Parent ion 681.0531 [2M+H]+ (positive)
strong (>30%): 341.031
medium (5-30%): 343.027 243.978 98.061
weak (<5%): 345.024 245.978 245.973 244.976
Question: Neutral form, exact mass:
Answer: 340.0219
Question: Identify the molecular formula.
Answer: C13H13ClN4OS2
Question: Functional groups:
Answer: amide; secondary amine; benzene ring; pyrrolidine; aryl chloride
Question: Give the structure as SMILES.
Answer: O=C(Nc1ccc(Sc2nncs2)c(Cl)c1)C1CCNC1
Question: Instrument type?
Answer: Bruker timsTOF Pro 2
Question: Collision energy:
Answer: 40 eV
Question: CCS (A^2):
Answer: 240.3
